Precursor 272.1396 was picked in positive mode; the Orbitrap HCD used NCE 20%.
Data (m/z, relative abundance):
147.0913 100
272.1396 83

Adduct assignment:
[M+H]+
Give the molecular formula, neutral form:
C15H17N3O2
What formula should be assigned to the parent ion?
C15H18N3O2+
Assign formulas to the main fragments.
147.0913 C9H11N2+
Predicted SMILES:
N(C(=O)Cc1ccco1)C1CCCc2nc(C)ncc21
